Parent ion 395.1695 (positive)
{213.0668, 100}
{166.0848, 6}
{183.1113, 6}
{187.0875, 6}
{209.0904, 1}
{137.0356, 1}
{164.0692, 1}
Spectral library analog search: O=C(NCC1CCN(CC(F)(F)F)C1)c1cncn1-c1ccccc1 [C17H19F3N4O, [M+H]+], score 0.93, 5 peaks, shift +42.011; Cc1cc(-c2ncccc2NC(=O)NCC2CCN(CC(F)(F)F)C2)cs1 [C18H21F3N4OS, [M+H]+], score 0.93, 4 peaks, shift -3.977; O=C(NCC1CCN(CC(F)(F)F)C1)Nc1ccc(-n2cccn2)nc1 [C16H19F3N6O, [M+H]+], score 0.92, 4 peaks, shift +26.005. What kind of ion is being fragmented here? [M+H]+. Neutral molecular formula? C19H21F3N4O2. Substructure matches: tertiary amine; urea; benzene ring; pyridine; pyrrolidine; trifluoromethyl. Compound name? 1-(2-phenoxypyridin-4-yl)-3-{[1-(2,2,2-trifluoroethyl)pyrrolidin-3-yl]methyl}urea. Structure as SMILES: O=C(NCC1CCN(CC(F)(F)F)C1)Nc1ccnc(Oc2ccccc2)c1. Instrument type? Bruker timsTOF Pro 2. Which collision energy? 40 eV. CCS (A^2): 191.8.
